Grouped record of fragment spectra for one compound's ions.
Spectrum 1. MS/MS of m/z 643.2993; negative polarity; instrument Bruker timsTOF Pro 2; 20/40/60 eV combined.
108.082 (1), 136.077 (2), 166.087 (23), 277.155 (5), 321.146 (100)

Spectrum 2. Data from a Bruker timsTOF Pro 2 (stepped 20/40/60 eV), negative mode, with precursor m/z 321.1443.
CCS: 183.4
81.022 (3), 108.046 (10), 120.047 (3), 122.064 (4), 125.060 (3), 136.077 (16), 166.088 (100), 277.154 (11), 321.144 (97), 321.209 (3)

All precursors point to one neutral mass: 322.1533 from 643.2993 as [2M-H]-, 322.1516 from 321.1443 as [M-H]-.
Neutral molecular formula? C16H22N2O5
Main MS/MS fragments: from the [M-H]- precursor, 166.088 C9H12NO2-; 136.077 C8H10NO-; 122.064 C7H8NO-; 108.046 C6H6NO-; 81.022 C4H3NO-
Structural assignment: Cc1cc(C2(C(=O)N3CCCC(C(=O)O)C3)CCOCC2)on1
